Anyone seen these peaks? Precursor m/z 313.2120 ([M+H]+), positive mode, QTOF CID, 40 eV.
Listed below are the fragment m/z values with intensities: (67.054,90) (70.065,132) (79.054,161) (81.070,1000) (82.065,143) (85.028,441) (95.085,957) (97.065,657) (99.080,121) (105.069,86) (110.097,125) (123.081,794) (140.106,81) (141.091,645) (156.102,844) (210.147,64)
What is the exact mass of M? 312.2049. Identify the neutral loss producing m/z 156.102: C8H15NO2. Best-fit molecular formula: C16H28N2O4. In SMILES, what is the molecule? CCN(CC(=O)O)C1CC(NC(=O)CCC2CCCCO2)C1.
